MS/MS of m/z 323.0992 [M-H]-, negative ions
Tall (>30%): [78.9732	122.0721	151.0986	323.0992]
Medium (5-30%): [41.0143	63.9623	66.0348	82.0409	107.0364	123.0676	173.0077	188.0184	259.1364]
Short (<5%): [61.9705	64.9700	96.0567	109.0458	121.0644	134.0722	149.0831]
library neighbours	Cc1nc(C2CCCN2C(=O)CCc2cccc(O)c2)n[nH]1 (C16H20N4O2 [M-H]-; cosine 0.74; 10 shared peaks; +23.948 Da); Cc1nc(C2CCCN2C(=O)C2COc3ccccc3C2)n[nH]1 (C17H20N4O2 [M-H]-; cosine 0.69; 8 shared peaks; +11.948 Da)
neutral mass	324.1056
candidate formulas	C10H20ClF3N2O4 (+0.3 ppm), C22H13FN2 (+0.6 ppm), C14H17FN4O2S (+2.6 ppm), C19H14F2N2O (-2.9 ppm); 28 CHNOPSFCl formulas within 5 ppm
formula	C14H17FN4O2S
rdbe	8
smiles	c1ccc(F)cc1CS(=O)(=O)N1CCCC1c1n[nH]c(C)n1
name	3-{1-[(3-FLUOROPHENYL)METHANESULFONYL]PYRROLIDIN-2-YL}-5-METHYL-4H-1,2,4-TRIAZOLE
instrument	Orbitrap ID-X, MSn scans merged into one pseudo-MS2
collision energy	NCE 20/30/40/60 merged
